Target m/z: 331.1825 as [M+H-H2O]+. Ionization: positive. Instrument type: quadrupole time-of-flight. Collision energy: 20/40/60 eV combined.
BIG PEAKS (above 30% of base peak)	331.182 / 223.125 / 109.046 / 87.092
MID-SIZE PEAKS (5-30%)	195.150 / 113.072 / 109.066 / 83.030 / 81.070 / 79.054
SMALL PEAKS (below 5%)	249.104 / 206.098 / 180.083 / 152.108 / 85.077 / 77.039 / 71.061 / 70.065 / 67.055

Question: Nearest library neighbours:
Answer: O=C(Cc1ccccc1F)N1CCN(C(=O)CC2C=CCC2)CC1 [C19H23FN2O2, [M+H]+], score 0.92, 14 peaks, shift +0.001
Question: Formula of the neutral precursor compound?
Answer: C19H25FN2O3
Question: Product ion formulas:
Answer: 223.125 C12H16FN2O+; 113.072 C5H9N2O+; 109.046 C7H6F+; 87.092 C4H11N2+; 81.070 C6H9+
Question: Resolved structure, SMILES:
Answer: O=C(Cc1ccc(F)cc1)N1CCN(C(=O)CC2(O)CCCC2)CC1
Question: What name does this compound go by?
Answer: 1-{4-[2-(4-fluorophenyl)acetyl]piperazin-1-yl}-2-(1-hydroxycyclopentyl)ethan-1-one
